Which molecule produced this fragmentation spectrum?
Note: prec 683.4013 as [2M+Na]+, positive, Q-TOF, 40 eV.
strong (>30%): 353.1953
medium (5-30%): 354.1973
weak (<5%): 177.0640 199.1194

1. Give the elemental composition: C18H26N4O2
2. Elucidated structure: CC1(CNC(=O)N2CCCN(c3ccccc3)CC2)CCC(=O)N1
